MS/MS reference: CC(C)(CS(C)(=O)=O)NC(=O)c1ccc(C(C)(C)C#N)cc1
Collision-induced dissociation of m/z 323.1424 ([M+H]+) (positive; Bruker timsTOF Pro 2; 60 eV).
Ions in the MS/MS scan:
115.0547; 100 | 91.0550; 67 | 143.0734; 57 | 129.0575; 51 | 117.0706; 43 | 157.0528; 41 | 144.0807; 39 | 172.0758; 35
CCS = 184.0
